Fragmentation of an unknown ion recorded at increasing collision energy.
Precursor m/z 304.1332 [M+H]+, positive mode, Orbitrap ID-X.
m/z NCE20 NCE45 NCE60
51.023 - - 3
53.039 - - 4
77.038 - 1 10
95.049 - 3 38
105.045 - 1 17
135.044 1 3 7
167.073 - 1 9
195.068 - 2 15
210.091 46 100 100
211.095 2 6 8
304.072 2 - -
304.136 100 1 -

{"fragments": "210.091 C14H12NO+, 195.068 C13H9NO+, 95.049 C6H7O+", "formula": "C20H17NO2", "smiles": "COc1ccc(C(=Nc2ccccc2)Oc2ccccc2)cc1"}
